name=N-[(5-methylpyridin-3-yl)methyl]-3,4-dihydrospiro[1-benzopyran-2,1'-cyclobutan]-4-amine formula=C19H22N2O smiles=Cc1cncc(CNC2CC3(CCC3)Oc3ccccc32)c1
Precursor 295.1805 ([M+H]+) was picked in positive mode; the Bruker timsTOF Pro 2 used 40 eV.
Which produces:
peaks:
  77.0393: 3  # C6H5+
  81.0701: 4  # C6H9+
  93.0570: 13  # C6H7N+
  94.0653: 12  # C6H8N+
  106.0629: 4
  107.0726: 10  # C7H9N+
  108.0814: 100  # C7H10N+
  131.0504: 5  # C9H7O+
  160.0765: 18  # C10H10NO+
  171.0795: 3  # C12H11O+
  173.0976: 5  # C12H13O+
  188.1078: 43  # C12H14NO+
CCS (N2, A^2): 168.7
